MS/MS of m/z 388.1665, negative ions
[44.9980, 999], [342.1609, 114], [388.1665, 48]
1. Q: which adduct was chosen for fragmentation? [M+HCOO]-
2. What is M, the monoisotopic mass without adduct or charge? 343.1678
3. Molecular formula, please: C14H25N5O3S
4. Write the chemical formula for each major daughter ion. 342.1609 C14H24N5O3S-
5. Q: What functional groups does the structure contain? amide; sulfonamide; piperidine
6. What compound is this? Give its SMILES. Cn1nncc1S(=O)(=O)N1CCCC(CNC(=O)C(C)(C)C)C1
7. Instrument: Orbitrap ID-X
8. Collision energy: 15% (normalized)
